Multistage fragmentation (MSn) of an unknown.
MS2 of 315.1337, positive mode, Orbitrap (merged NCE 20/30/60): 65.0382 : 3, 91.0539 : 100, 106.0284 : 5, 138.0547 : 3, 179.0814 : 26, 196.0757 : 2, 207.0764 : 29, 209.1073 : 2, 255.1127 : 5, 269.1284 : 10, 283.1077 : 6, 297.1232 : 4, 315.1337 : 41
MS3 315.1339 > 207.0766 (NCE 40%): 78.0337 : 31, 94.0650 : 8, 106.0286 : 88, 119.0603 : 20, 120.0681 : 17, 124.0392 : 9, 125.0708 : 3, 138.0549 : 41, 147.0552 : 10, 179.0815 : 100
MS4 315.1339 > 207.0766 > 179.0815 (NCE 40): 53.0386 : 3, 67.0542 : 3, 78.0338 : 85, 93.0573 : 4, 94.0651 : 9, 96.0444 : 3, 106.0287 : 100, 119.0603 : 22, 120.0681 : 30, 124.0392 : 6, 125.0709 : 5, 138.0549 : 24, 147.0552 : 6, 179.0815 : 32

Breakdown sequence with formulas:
C17H19N2O4+ -(C7H8O)-> C10H11N2O3+ -(CO)-> C9H11N2O2+
{"adduct": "[M+H]+", "formula": "C17H18N2O4", "smiles": "COC(=O)C(=Cc1cnc(C)n1Cc1ccccc1)CC(=O)O"}
